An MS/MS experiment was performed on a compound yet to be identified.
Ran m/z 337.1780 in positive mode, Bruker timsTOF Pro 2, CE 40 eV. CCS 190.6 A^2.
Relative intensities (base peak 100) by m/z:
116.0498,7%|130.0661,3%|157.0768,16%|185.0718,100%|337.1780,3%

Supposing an [M+H]+ ion, M works out to 337.1780 - 1.0073 = 336.1707 Da.
Got 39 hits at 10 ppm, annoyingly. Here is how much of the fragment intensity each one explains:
C15H21FN6O2 -0.8 ppm, 100%
C15H29O6P +1.6 ppm, 79%
C16H25N4O2P -2.3 ppm, 100%
C18H20N6O +2.6 ppm, 100%
C15H24N6OS -7.5 ppm, 100%
Fragment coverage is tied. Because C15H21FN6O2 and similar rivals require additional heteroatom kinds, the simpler C18H20N6O is chosen (+2.6 ppm; RDBE 12).
Annotated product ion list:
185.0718 C11H9N2O+, loss of C7H12N4
157.0768 C10H9N2+, loss of C8H12N4O
130.0661 C9H8N+, loss of C9H13N5O
116.0498 C8H6N+, loss of C10H15N5O
Assign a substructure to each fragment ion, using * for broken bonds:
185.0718 *C(=O)c1ccc(-n2ccc(C)n2)cc1
157.0768 *c1ccc(-n2ccc(C)n2)cc1
This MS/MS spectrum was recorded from CCc1nnc2n1CCN(C(=O)c1ccc(-n3ccc(C)n3)cc1)C2, which has the formula C18H20N6O.
